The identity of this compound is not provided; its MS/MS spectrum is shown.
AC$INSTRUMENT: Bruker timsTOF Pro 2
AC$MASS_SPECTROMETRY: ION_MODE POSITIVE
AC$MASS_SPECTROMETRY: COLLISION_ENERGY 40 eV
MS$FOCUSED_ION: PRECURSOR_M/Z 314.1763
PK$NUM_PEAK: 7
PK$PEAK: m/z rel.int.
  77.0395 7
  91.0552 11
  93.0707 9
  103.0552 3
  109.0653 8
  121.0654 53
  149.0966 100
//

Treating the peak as [M+H]+ leaves a neutral of 314.1763 - 1.0073 = 313.1690 Da.
Got 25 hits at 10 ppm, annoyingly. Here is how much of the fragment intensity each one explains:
C16H24FNO4 +0.3 ppm, 100%
C12H23N7OS +1.7 ppm, 100%
C19H23NO3 +3.9 ppm, 100%
C14H24ClN5O +6.7 ppm, 100%
C16H27NO3S -6.8 ppm, 100%
Candidate C19H23NO3 preferred (+3.9 ppm, RDBE 9); candidates such as C16H24FNO4 achieve the same coverage only with more heteroatom kinds.
Breaking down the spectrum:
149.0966 C10H13O+, loss of C9H11NO2
121.0654 C8H9O+, loss of C11H15NO2
109.0653 C7H9O+, loss of C12H15NO2
93.0707 C7H9+, loss of C12H15NO3
91.0552 C7H7+, loss of C12H17NO3
Give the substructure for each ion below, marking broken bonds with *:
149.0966 *C(C)(C)c1ccc(OC)cc1
121.0654 *CCCc1occc1C*
109.0653 *c1ccc(OC)cc1
Taken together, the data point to COc1ccc(C(C)(C)C(=O)N2CCCc3occc3C2)cc1 (C19H23NO3).
